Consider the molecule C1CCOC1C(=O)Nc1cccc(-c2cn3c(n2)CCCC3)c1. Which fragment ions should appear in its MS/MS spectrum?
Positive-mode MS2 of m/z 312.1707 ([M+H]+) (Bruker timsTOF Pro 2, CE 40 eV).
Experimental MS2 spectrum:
(71.0493,10) (197.1077,6) (213.1265,6) (214.1345,100) (224.1189,9) (238.1335,4) (240.1136,9) (250.1347,3) (251.1408,4) (253.1210,8) (266.1289,3) (266.1652,7) (282.1602,2) (284.1764,50) (294.1599,4) (312.1710,61)
Collision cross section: 183.4
